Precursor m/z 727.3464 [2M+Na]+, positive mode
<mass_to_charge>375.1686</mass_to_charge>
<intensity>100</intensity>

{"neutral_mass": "352.1787", "formula": "C21H24N2O3", "fragments": "375.1686 C21H24N2NaO3+", "instrument": "Bruker timsTOF Pro 2", "collision_energy": "stepped 20/40/60 eV", "ccs": "269.4"}
